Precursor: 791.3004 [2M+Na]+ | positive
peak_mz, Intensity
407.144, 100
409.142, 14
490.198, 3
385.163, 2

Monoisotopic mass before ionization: 384.1541. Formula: C18H28N2O3S2. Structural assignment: CSCCC(NS(=O)(=O)c1ccc(C)cc1)C(=O)N1CCC(C)CC1. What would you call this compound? 4-methyl-N-[1-(4-methylpiperidin-1-yl)-4-(methylsulfanyl)-1-oxobutan-2-yl]benzene-1-sulfonamide. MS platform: Bruker timsTOF Pro 2. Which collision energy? stepped 20/40/60 eV. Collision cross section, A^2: 286.2.
